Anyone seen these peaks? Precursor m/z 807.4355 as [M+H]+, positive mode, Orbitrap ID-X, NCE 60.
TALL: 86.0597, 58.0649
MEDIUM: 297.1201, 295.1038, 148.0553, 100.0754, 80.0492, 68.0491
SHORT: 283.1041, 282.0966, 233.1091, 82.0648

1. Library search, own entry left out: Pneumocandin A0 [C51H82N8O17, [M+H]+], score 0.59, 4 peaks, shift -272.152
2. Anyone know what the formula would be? C42H56F2N8O6
3. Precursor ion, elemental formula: C42H57F2N8O6+
4. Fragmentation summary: 86.0597 C4H8NO+; 68.0491 C4H6N+; 58.0649 C3H8N+
5. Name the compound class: Amino acids, peptides, and analogues
6. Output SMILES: CCC(NC(=O)C(C)NC)C(=O)N1CC(O)CC1Cc1c(-c2[nH]c3cc(F)ccc3c2CC2CC(O)CN2C(=O)C(CC)NC(=O)C(C)NC)[nH]c2cc(F)ccc12
7. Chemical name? Birinapant
